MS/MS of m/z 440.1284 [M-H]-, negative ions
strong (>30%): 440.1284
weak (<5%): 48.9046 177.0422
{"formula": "C22H23N3O5S", "smiles": "Cc1cc2c(cc1S(=O)(=O)N1CCCC1C(=O)N1CCc3ccccc31)OCC(=O)N2", "name": "7-{[2-(2,3-DIHYDRO-1H-INDOLE-1-CARBONYL)PYRROLIDIN-1-YL]SULFONYL}-6-METHYL-3,4-DIHYDRO-2H-1,4-BENZOXAZIN-3-ONE", "instrument": "Orbitrap ID-X", "collision_energy": "NCE 20%"}
